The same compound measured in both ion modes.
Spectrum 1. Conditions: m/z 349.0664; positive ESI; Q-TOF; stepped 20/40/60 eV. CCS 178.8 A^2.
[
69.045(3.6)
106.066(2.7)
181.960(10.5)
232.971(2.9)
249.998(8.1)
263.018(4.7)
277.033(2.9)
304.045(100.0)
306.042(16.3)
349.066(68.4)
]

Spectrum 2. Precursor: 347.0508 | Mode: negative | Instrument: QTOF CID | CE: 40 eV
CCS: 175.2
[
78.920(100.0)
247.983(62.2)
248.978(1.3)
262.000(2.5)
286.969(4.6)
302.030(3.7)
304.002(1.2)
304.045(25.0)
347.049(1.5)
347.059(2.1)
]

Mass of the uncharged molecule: 348.0591 from 349.0664 as [M+H]+, 348.0581 from 347.0508 as [M-H]-.
Top-ranked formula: C15H17BrN4O
Interpreted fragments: from the [M-H]- precursor, 304.045 C14H15BrN3-; 302.030 C14H13BrN3-; 286.969 C12H6BrN3O-; 247.983 C10H7BrN3-; 78.920 Br-
In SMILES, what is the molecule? c1(Br)ccc(-c2nccc(NC(C(N)=O)C(C)C)n2)cc1
